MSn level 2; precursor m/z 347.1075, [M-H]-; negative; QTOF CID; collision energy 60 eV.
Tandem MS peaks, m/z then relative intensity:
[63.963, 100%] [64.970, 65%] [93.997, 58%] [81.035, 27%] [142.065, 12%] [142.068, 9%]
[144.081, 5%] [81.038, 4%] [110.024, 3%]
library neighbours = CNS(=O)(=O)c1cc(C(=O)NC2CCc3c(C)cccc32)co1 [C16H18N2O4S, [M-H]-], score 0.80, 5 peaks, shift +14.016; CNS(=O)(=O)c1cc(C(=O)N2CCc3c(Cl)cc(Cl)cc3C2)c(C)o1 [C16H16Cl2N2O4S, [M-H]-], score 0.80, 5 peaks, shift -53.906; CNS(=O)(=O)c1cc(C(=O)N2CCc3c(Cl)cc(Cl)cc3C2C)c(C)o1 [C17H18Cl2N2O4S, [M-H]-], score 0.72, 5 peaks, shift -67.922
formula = C17H20N2O4S
groups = amide, sulfonamide, benzene ring, furan
smiles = CNS(=O)(=O)c1cc(C(=O)NCC2(c3ccccc3)CC2)c(C)o1
